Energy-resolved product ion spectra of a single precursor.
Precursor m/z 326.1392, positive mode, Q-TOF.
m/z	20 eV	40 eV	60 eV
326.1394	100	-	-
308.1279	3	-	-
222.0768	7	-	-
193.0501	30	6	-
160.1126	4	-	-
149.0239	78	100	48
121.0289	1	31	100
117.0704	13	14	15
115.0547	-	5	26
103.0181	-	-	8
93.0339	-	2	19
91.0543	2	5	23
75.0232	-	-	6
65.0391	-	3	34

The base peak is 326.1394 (C19H20NO4+) when the collision energy is low and 121.0289 (C7H5O2+) when it is high.
- What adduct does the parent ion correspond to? [M+H]+
- Key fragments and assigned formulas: 193.0501 C10H9O4+, 149.0239 C8H5O3+, 121.0289 C7H5O2+, 117.0704 C9H9+, 115.0547 C9H7+, 93.0339 C6H5O+, 91.0543 C7H7+, 65.0391 C5H5+
- Formula: C19H19NO4
- What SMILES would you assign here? O=C(O)c1cccc(C(=O)N2CCOC(Cc3ccccc3)C2)c1
- Name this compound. 3-(2-benzylmorpholine-4-carbonyl)benzoic acid
